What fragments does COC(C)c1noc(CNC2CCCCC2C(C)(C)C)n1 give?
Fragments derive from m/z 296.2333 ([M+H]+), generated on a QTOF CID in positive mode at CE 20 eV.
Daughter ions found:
big peaks [above 30% of base peak]: 168.1754 [C11H22N+]. mid-size peaks [5-30%]: 81.0699 [C6H9+] 83.0856 [C6H11+] 100.0507 [C3H6N3O+] 139.1489 [C10H19+] 158.0929 [C6H12N3O2+] 238.1922 [C13H24N3O+]. small peaks [below 5%]: 97.1014 [C7H13+] 129.0673 [C5H9N2O2+] 296.2320 [C16H30N3O2+].
